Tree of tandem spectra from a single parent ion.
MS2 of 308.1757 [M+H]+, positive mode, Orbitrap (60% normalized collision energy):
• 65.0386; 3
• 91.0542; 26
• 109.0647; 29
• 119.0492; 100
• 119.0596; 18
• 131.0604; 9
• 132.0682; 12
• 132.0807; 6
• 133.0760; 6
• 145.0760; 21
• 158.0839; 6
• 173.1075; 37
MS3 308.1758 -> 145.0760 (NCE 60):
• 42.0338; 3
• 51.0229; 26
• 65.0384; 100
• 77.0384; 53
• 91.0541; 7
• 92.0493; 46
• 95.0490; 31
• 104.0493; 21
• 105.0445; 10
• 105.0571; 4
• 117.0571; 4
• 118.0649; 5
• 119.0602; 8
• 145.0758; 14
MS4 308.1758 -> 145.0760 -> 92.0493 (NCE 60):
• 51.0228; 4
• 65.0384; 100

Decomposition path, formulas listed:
C19H22N3O+ -(C10H13NO)-> C9H9N2+ -(C3H3N)-> C6H6N+
Q: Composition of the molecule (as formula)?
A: C19H21N3O
Q: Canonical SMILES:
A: n1(CCC)c(CNC(=O)c2cccc(C)c2)nc2ccccc21
